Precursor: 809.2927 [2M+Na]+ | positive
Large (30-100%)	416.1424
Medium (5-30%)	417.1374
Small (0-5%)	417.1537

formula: C17H18F3N7O
precursor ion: C34H36F6N14NaO2+
instrument: Bruker timsTOF Pro 2
collision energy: 20 eV
ccs: 285.4
